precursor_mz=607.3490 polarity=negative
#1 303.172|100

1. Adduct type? [2M-H]-
2. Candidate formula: C17H24N2O3
3. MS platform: Bruker timsTOF Pro 2
4. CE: 20 eV
5. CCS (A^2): 247.1
